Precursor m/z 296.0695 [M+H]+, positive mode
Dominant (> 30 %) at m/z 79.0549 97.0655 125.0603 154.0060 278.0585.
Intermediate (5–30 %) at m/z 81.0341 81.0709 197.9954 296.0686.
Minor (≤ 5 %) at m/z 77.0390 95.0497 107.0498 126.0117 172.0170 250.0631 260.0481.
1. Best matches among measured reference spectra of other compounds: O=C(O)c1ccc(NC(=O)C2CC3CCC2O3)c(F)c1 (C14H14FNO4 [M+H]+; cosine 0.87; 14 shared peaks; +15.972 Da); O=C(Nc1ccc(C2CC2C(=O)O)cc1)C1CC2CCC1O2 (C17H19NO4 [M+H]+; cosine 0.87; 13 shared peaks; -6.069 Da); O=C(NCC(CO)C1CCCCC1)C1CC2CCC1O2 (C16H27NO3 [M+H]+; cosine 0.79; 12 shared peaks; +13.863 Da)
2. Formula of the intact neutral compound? C14H14ClNO4
3. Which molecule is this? 3-chloro-5-{7-oxabicyclo[2.2.1]heptane-2-amido}benzoic acid
4. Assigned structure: O=C(O)c1cc(Cl)cc(NC(=O)C2CC3CCC2O3)c1
5. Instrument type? Bruker timsTOF Pro 2
6. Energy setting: 20 eV
